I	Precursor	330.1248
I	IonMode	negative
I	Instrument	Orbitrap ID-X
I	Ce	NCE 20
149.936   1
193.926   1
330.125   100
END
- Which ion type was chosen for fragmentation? [M-H]-
- Formula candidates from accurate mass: C20H17N3O2 (0.0 ppm), C13H27Cl2NO4 (+1.1 ppm), C17H21ClF3N (+1.9 ppm); 28 CHNOPSFCl formulas within 5 ppm
- Which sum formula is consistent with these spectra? C20H17N3O2
- Compute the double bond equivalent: 14
